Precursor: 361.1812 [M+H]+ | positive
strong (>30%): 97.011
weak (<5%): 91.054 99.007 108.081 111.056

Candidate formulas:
C9H26ClFN10S (+1.1 ppm), C17H30ClN2O2P (+1.6 ppm), C17H24N6OS (+1.9 ppm), C14H30F2N2O2S2 (+6.2 ppm), C9H23ClF2N10O (+7.3 ppm); 63 CHNOPSFCl formulas within 10 ppm
Molecular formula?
C17H24N6OS
Which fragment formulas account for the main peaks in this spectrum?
97.011 C5H5S+
For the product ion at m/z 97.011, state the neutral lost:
C12H20N6O
Structure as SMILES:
C(c1ccsc1)N(C(=O)c1cn(CCN)nn1)C1CC12CCNCC2
Instrument:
Bruker timsTOF Pro 2
Energy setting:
60 eV
CCS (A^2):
189.4
